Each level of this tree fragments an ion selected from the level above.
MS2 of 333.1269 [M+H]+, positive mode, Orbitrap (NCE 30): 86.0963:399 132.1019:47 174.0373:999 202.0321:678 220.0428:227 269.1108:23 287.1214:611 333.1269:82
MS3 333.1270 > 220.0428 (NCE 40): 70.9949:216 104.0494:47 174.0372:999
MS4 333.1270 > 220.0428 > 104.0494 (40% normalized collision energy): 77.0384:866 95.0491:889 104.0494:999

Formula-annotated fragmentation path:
C17H21N2O3S+ -(C6H11NO)-> C11H10NO2S+ -(C4H4O2S)-> C7H6N+
FORMULA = C17H20N2O3S
SMILES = C(CC(C)C)(NC(=O)Cc1csc(-c2ccccc2)n1)C(=O)O
